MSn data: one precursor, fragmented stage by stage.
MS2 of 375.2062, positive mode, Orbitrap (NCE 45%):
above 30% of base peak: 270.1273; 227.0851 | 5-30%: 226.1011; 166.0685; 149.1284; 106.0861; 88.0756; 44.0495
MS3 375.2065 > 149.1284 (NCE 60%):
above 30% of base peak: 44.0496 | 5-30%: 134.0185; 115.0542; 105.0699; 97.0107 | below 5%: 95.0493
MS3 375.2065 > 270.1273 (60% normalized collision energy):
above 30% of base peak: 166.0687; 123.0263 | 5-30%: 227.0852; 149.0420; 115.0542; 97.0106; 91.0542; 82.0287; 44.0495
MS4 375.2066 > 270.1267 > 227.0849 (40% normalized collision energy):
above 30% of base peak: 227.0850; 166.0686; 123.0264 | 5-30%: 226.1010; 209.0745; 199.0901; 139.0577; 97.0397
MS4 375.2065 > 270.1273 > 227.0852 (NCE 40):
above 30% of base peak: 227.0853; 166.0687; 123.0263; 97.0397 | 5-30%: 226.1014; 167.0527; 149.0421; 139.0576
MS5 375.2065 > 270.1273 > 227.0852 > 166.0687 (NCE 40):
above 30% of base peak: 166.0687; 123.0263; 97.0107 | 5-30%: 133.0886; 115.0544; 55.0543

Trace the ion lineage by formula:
C16H31N4O4S+ -(C10H14N2O2S)-> C6H17N2O2+
C16H31N4O4S+ -(C4H11NO2)-> C12H20N3O2S+ -(C2H5N)-> C10H15N2O2S+ -(CH3NO2)-> C9H12NS+
ADDUCT: [M+H]+
FORMULA: C16H30N4O4S
SMILES: NCCOCCOCCNC(=O)CCCCC1SCC2NC(=O)NC21
